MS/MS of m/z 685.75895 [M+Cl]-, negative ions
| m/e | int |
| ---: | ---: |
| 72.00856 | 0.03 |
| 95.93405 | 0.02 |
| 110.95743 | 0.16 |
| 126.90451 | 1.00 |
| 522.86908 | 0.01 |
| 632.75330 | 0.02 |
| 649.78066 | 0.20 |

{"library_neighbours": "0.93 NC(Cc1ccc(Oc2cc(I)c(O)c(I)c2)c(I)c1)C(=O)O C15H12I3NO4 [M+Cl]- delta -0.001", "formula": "C15H12I3NO4", "precursor_ion": "C15H12ClI3NO4-", "fragments": "649.78066 C15H11I3NO4-; 126.90451 I-", "diagnostic_ions": "126.90451 = iodide", "class": "Organic acids and derivatives > Carboxylic acids and derivatives > Amino acids, peptides, and analogues", "np_class": "Amino acids and Peptides / Small peptides / Aminoacids", "groups": "carboxylic acid, phenol, primary amine, benzene ring", "name": "liothyronine", "smiles": "NC(Cc1cc(I)c(Oc2ccc(O)c(I)c2)c(I)c1)C(=O)O", "instrument": "Orbitrap ID-X", "collision_energy": "stepped or merged NCE 15/20/60"}
